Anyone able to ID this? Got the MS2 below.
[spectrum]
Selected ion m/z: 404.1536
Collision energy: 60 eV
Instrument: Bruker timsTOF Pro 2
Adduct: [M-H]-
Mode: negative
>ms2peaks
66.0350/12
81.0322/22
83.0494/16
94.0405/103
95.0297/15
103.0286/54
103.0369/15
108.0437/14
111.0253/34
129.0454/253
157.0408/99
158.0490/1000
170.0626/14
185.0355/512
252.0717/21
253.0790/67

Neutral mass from [M-H]-: 404.1536 + 1.0073 = 405.1609 Da.
Against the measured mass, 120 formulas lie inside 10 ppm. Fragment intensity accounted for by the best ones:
C19H21F2N5O3 -0.9 ppm, 100%
C14H22ClF2N9O +1.2 ppm, 100%
C13H22F2N9O2P +1.6 ppm, 100%
C22H20FN5O2 +1.9 ppm, 100%
Coverage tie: C22H20FN5O2 and C19H21F2N5O3. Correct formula C22H20FN5O2, mass error +1.9 ppm, RDBE 15.
Explaining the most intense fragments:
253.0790 C15H10FN2O-, loss of C7H9N3O
185.0355 C10H5N2O2-, loss of C12H14FN3
157.0408 C9H5N2O-, loss of C13H14FN3O
129.0454 C8H5N2-, loss of C14H14FN3O2
111.0253 C6H4FO-, loss of C16H15N5O
94.0405 C4H4N3-, loss of C18H15FN2O2
Which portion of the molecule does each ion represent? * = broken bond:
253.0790 *Nc1ccc(Oc2ccc(F)cc2)c2ccncc12
185.0355 *Oc1ccc(NC(*)=O)c2cnccc12
157.0408 *Nc1ccc(O*)c2ccncc12
111.0253 *Oc1ccc(F)cc1
Output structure O=C(CCCCc1c[nH]nn1)Nc1ccc(Oc2ccc(F)cc2)c2ccncc12, formula C22H20FN5O2.
